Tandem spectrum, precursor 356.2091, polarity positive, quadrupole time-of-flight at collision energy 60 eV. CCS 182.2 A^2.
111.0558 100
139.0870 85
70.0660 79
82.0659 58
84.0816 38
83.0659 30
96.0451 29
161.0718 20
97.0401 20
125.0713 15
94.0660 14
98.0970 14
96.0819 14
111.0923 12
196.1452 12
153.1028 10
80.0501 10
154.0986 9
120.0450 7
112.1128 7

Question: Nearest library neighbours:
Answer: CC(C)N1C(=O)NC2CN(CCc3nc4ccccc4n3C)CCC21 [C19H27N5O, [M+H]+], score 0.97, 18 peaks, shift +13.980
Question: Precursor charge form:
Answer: [M+H]+
Question: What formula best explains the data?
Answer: C19H25N5O2
Question: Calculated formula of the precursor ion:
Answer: C19H26N5O2+
Question: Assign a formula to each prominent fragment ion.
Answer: 139.0870 C7H11N2O+; 111.0558 C5H7N2O+; 70.0660 C4H8N+
Question: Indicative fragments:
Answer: 84.0816 = tetrahydropyridinium (piperidine type)
Question: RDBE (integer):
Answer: 10
Question: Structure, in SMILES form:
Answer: CC(C)N1C(=O)NC2CN(Cc3nc4ccccc4c(=O)n3C)CCC21
